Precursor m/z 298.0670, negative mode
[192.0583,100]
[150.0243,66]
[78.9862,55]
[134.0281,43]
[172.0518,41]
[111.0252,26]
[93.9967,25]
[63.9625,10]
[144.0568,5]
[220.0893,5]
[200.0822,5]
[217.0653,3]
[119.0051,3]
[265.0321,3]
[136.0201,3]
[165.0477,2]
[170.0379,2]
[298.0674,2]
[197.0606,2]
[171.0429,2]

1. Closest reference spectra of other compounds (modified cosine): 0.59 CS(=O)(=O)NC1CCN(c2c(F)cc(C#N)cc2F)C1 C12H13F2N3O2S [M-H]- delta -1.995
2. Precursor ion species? [M-H]-
3. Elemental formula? C12H14FN3O3S
4. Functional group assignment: sulfonamide; benzene ring; pyrrolidine; aryl fluoride
5. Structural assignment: CS(=O)(=O)NC1CCN(c2nc3c(F)cccc3o2)C1
6. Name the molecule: N-[1-(4-fluoro-1,3-benzoxazol-2-yl)pyrrolidin-3-yl]methanesulfonamide
7. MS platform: Bruker timsTOF Pro 2
8. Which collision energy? 40 eV
9. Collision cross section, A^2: 170.7
